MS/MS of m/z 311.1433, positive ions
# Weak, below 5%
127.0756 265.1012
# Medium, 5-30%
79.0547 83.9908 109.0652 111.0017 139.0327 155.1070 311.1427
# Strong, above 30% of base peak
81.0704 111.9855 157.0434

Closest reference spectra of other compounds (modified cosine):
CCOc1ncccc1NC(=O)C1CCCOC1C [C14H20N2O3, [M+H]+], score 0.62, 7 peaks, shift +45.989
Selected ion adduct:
[M+H]+
Elemental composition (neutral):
C15H22N2O3S
Q: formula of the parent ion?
C15H23N2O3S+
For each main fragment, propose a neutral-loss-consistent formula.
157.0434 C6H9N2OS+; 139.0327 C6H7N2S+; 111.9855 C4H2NOS+; 111.0017 C4H3N2S+; 81.0704 C6H9+
Anyone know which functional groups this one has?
ester; amide; thiazole
Translate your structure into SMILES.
CCOC(=O)C1CCC(N(CC)C(=O)c2cscn2)CC1
Which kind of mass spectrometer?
Bruker timsTOF Pro 2
Energy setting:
stepped 20/40/60 eV
